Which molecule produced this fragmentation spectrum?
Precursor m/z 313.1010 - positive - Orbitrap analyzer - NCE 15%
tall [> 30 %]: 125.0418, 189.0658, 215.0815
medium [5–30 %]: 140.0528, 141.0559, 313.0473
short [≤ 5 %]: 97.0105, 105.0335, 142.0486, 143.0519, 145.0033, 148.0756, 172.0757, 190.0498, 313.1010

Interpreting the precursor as [M+H]+ gives M = 313.1010 - 1.0073, i.e. 312.0937 Da.
28 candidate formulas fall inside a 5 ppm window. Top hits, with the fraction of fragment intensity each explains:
C9H18ClFN6OS +0.6 ppm, 91%
C8H18FN6O2PS +1.2 ppm, 92%
C17H16N2O2S +1.5 ppm, 91%
C14H17FN2O3S -2.1 ppm, 93%
Tie-break: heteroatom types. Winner C17H16N2O2S (+1.5 ppm, RDBE 11); runner-up C14H17FN2O3S needs more element kinds.
Formulas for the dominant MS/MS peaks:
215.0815 C12H11N2O2+, loss of C5H6S
189.0658 C10H9N2O2+, loss of C7H8S
140.0528 C7H10NS+, loss of C10H7NO2
125.0418 C7H9S+, loss of C10H8N2O2
Likely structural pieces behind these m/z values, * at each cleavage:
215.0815 *C(C)NC(=O)c1cc(-c2ccccc2)on1
189.0658 *NC(=O)c1cc(-c2ccccc2)on1
140.0528 *NC(C)Cc1cccs1
125.0418 *C(C)Cc1cccs1
Pretty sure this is CC(Cc1cccs1)NC(=O)c1cc(-c2ccccc2)on1 - formula checks out as C17H16N2O2S.
